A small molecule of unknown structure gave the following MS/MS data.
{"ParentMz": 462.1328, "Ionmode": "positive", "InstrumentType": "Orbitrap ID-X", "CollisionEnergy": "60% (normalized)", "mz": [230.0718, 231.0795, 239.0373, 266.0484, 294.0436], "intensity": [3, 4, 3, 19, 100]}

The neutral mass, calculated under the [M+H]+ assumption, is 462.1328 - 1.0073 = 461.1255 Da.
149 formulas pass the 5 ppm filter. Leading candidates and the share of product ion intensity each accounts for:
C15H22ClFN9O3P -0.1 ppm, 100%
C24H20ClN5O3 +0.1 ppm, 100%
C21H23N3O7S -0.3 ppm, 100%
C23H20N5O4P +0.5 ppm, 100%
C19H17F2N7O5 -0.9 ppm, 100%
The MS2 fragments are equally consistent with C24H20ClN5O3 and with C21H23N3O7S; C24H20ClN5O3 is the formula (+0.1 ppm, RDBE 17).
Assign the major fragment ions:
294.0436 C16H9ClN3O+, loss of C8H12N2O2
266.0484 C15H9ClN3+, loss of C9H12N2O3
230.0718 C15H8N3+, loss of C9H13ClN2O3
So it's COc1ccc(CNC(=O)c2cc(-c3cncc(Cl)c3)cnc2-c2ccccn2)nc1OC, which fits C24H20ClN5O3.
